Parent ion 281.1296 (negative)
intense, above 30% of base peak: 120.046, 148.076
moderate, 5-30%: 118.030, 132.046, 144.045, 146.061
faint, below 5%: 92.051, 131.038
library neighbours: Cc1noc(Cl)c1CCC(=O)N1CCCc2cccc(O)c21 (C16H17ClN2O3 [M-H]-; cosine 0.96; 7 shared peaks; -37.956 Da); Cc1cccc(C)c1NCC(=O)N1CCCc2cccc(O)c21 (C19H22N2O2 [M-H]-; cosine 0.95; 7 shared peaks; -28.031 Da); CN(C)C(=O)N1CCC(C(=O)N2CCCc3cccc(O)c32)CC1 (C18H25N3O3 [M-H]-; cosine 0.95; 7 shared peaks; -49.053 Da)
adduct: [M-H]-
formula: C17H18N2O2
fragments: 148.076 C9H10NO-; 146.061 C9H8NO-; 132.046 C8H6NO-; 120.046 C7H6NO-; 118.030 C7H4NO-
rdbe: 10
smiles: c1cncc(C(C)C(=O)N2CCCc3cccc(O)c32)c1
instrument: Bruker timsTOF Pro 2
collision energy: 60 eV
ccs: 175.8
